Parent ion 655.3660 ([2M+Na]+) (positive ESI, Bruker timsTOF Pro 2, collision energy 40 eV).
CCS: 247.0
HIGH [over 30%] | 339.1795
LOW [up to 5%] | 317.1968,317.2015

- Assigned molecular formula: C17H24N4O2
